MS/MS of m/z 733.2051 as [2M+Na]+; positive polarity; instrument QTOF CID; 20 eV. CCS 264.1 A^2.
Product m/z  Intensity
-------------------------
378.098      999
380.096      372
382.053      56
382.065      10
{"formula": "C19H18ClN3O2"}
